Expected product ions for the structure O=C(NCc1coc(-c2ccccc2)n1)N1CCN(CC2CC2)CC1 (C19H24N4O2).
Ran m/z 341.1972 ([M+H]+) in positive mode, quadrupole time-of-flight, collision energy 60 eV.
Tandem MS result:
70.0656,11 "C4H8N+"
71.0601,4 "C3H7N2+"
72.0813,4 "C4H10N+"
77.0403,5 "C6H5+"
83.0592,3 "C4H7N2+"
87.0924,23 "C4H11N2+"
97.0767,4 "C5H9N2+"
98.0850,25 "C5H10N2+"
99.0922,13 "C5H11N2+"
101.0595,4
103.0550,100
113.0717,7 "C5H9N2O+"
130.0642,8 "C9H8N+"
141.1383,10 "C8H17N2+"
156.1037,5
184.1212,4
Ion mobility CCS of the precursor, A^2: 180.9
